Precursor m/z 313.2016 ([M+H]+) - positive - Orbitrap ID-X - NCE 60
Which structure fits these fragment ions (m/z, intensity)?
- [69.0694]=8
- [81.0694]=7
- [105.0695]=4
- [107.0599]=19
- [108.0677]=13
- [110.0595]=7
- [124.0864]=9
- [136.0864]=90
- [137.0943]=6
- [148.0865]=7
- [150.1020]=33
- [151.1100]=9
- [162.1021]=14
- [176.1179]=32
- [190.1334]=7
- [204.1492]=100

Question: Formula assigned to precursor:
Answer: C18H25N4O+
Question: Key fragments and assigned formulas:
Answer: 204.1492 C12H18N3+; 150.1020 C8H12N3+; 136.0864 C7H10N3+
Question: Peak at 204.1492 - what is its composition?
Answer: C12H18N3+
Question: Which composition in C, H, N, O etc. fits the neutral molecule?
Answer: C18H24N4O
Question: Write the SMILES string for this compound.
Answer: Cc1cc(N2CCC(COc3ccncc3C)CC2)nc(C)n1
